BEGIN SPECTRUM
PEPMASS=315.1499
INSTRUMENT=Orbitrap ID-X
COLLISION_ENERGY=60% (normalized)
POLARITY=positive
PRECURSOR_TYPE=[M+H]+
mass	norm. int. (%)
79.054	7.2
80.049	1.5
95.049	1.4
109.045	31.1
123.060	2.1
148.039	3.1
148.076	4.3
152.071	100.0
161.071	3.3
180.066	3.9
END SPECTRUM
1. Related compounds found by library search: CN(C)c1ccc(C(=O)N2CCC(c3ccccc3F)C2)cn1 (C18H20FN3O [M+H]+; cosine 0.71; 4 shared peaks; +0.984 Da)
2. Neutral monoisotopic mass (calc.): 314.1431
3. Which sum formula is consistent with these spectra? C18H19FN2O2
4. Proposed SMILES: CC(Cc1ccccc1F)NC(=O)c1cc2c(cn1)OCCC2
